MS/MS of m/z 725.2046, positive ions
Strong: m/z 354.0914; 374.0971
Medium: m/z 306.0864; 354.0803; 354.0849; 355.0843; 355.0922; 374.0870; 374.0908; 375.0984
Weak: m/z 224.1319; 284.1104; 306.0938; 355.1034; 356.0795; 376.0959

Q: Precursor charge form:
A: [2M+Na]+
Q: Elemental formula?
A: C13H19F2N3O4S
Q: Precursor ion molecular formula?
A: C26H38F4N6NaO8S2+
Q: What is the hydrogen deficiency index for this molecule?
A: 5
Q: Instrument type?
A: Bruker timsTOF Pro 2
Q: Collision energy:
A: 40 eV
Q: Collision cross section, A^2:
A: 249.0
